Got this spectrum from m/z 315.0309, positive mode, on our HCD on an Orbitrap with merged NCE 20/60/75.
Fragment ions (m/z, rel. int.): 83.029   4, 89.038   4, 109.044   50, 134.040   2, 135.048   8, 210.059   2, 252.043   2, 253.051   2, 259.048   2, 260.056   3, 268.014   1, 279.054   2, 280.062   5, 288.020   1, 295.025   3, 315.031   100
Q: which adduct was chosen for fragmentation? [M+H]+. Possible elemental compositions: C8H15Cl2F3N2OS (+0.6 ppm), C14H7ClF4N2 (+0.7 ppm), C8H14N2O7S2 (-2.0 ppm); 48 CHNOPSFCl formulas within 5 ppm. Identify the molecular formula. C14H7ClF4N2. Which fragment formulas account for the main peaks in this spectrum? 280.062 C14H8F4N2+, 260.056 C14H7F3N2+, 109.044 C7H6F+. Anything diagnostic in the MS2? 109.044 = fluorobenzyl. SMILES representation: Fc1ccc(-c2cn3cc(C(F)(F)F)cc(Cl)c3n2)cc1.
